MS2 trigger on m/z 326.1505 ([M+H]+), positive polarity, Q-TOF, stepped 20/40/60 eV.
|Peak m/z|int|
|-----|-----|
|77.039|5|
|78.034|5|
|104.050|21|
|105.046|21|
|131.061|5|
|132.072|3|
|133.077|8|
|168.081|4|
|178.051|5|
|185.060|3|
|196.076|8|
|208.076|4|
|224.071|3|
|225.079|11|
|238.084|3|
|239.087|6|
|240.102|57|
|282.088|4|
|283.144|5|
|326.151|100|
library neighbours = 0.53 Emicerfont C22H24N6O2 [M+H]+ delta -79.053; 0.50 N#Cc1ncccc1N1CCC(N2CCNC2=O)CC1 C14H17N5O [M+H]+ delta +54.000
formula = C18H19N3O3
smiles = O(C)c1cccc2c1OC1(c3cccnc3)CC2NC(=O)N1CC
name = 10-ethyl-6-methoxy-9-(pyridin-3-yl)-8-oxa-10,12-diazatricyclo[7.3.1.0,2,7]trideca-2,4,6-trien-11-one
